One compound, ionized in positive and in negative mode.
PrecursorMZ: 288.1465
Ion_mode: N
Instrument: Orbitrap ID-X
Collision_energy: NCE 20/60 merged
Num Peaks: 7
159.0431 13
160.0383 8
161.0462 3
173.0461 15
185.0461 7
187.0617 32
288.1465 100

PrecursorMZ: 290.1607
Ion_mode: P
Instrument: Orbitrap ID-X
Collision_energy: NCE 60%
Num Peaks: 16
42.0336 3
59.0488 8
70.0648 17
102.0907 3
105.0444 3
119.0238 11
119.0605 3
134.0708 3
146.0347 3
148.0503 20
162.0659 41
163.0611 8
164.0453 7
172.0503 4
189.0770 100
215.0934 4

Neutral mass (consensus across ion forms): 289.1538 from 288.1465 as [M-H]-; 289.1534 from 290.1607 as [M+H]+
- Elemental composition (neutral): C14H19N5O2
- Interpreted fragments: from the [M-H]- precursor, 187.0617 C9H7N4O-; 185.0461 C9H5N4O-; 173.0461 C8H5N4O-; 160.0383 C7H4N4O-; 159.0431 C8H5N3O-
- SMILES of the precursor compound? COCCN1CCN(c2nccc3c(=O)[nH]cnc23)CC1
